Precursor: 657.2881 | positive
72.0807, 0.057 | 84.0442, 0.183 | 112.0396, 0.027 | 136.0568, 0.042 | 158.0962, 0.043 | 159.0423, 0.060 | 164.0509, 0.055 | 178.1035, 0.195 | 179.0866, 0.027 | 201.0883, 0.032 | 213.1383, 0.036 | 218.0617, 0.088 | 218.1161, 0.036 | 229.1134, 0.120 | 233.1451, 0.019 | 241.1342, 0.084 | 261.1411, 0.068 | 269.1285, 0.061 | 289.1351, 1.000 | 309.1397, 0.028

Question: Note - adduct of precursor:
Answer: [2M+H]+
Question: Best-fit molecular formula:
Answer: C16H19F3N2O2
Question: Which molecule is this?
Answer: N-{2-methyl-2-[3-(trifluoromethyl)phenyl]propyl}-5-oxopyrrolidine-2-carboxamide
Question: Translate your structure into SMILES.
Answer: c1(C(C)(C)CNC(=O)C2CCC(=O)N2)cccc(C(F)(F)F)c1
Question: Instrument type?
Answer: Bruker timsTOF Pro 2
Question: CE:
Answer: 60 eV
Question: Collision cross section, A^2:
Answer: 241.4
